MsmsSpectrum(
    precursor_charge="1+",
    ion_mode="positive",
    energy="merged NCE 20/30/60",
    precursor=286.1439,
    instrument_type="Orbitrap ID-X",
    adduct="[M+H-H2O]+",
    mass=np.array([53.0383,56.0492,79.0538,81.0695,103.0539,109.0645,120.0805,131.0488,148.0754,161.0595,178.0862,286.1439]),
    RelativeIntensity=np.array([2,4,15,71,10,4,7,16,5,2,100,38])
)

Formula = C17H21NO4
Smiles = CC(O)(CNC(=O)C1CC=CCC1)c1ccc2c(c1)OCO2
